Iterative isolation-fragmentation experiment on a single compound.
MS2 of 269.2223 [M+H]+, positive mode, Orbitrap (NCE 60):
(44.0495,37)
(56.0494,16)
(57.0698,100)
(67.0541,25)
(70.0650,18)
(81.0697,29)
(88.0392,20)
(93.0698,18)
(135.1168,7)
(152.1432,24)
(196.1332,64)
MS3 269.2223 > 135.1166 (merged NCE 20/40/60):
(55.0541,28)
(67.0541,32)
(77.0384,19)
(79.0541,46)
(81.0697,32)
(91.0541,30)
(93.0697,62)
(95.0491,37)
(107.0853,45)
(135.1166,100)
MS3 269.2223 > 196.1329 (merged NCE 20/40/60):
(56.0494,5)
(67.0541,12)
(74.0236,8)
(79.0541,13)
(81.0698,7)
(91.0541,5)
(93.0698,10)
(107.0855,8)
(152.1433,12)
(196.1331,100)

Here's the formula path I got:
C15H29N2O2+ -(C5H14N2O2)-> C10H15+
C15H29N2O2+ -(C4H11N)-> C11H18NO2+
{"formula": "C15H28N2O2", "smiles": "CC(C)(C)OC(=O)N1CCC2(CCC(N)CC2)CC1"}
